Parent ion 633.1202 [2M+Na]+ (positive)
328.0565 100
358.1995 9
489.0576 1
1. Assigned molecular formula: C14H15N3OS2
2. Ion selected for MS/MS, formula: C28H30N6NaO2S4+
3. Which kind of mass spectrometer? Bruker timsTOF Pro 2
4. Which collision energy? 20 eV
5. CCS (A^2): 238.5
